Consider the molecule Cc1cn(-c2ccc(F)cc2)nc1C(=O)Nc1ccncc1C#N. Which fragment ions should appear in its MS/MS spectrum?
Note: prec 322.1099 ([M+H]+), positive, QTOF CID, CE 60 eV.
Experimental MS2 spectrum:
95.030 100 C6H4F+
101.039 19
121.045 14
122.041 82
128.050 23
135.049 48
146.041 73 C9H5FN+
148.057 58
155.061 22
160.044 35 C9H5FN2+
173.052 21 C10H6FN2+
203.063 61 C11H8FN2O+
CCS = 179.6
